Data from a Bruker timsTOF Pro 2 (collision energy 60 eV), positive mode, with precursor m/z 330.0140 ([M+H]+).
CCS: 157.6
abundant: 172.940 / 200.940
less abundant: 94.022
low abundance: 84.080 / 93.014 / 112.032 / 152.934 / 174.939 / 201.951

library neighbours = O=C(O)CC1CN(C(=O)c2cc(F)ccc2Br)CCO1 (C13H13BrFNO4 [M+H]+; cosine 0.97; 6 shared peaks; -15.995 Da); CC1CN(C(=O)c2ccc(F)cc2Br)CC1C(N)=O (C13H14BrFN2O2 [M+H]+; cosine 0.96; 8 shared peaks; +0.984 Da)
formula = C13H13BrFNO3
fragments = 172.940 C6H3BrF+; 94.022 C6H3F+
smiles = O=C(NC1(C(=O)O)CCCC1)c1cc(F)ccc1Br
